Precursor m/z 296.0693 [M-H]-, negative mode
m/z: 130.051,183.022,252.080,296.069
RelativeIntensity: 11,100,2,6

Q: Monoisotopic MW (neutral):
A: 297.0768
Q: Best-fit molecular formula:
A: C14H16ClNO4
Q: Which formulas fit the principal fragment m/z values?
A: 130.051 C5H8NO3-
Q: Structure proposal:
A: O=C(O)C1COCCN1C(=O)CCc1ccc(Cl)cc1
Q: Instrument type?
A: Bruker timsTOF Pro 2
Q: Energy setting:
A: 20 eV
Q: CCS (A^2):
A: 169.7
